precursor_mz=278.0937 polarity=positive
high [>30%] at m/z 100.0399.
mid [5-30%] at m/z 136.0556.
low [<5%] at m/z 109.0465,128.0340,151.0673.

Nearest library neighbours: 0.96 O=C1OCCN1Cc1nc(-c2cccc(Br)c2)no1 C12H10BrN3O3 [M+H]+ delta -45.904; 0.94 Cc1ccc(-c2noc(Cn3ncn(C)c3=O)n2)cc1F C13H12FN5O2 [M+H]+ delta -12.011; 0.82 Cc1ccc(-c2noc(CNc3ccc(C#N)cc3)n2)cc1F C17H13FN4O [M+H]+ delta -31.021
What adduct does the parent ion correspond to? [M+H]+
Q: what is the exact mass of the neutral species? 277.0863
What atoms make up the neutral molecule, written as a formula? C13H12FN3O3
Suggested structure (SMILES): Cc1ccc(-c2noc(CN3CCOC3=O)n2)cc1F
Which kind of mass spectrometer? Bruker timsTOF Pro 2
Energy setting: 40 eV
Collision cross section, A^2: 160.9
